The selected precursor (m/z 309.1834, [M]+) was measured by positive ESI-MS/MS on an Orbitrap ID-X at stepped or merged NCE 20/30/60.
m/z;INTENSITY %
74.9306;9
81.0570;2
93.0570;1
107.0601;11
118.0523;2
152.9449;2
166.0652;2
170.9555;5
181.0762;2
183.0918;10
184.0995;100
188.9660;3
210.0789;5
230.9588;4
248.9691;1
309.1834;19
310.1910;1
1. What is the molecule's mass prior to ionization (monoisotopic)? 309.1841
2. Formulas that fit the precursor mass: C19H23N3O (-0.5 ppm), C9H21F2N9O (+0.8 ppm), C11H25ClFN7 (-1.5 ppm), C11H27N5O3S (+1.6 ppm), C12H20FN9 (+4.5 ppm); 7 CHNOPSFCl formulas within 5 ppm
3. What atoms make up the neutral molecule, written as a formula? C19H23N3O
4. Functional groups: aniline nitrogen; urea; benzene ring
5. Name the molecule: N-(4-anilinophenyl)-N'-cyclohexylurea
6. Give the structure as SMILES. O=C(Nc1ccc(Nc2ccccc2)cc1)NC1CCCCC1
